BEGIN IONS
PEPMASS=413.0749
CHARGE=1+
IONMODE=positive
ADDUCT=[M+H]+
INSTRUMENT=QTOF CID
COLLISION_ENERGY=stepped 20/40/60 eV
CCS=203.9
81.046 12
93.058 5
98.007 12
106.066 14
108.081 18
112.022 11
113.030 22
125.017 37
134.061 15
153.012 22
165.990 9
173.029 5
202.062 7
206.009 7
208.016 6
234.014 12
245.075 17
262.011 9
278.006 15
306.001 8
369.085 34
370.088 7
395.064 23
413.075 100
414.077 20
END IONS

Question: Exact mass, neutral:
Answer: 412.0664
Question: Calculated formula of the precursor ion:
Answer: C19H17N4O3S2+
Question: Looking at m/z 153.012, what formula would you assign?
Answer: C6H5N2OS+
Question: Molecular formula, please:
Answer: C19H16N4O3S2
Question: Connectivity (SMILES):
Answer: Cc1ccc(NC(=O)Cc2nc(Cn3nc(-c4cccs4)oc3=O)cs2)cc1
